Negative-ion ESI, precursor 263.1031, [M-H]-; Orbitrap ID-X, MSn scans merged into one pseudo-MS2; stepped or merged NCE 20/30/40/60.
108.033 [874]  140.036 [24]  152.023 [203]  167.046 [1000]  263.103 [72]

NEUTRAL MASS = 264.1110
CANDIDATE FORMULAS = C8H17ClN6O2 (+0.9 ppm), C13H16N2O4 (-2.4 ppm), C14H17FN2S (+2.8 ppm), C13H22ClFS (-4.2 ppm), C13H19ClF2O (+4.3 ppm); 9 CHNOPSFCl formulas within 5 ppm
FORMULA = C13H16N2O4
FRAGMENTS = 167.046 C7H7N2O3-, 152.023 C6H4N2O3-, 108.033 C5H4N2O-
RDBE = 7
GROUPS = ester; amide; methoxy; pyridine
SMILES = COC(=O)c1cnc(NC(=O)C(C)C2CC2)c(O)c1
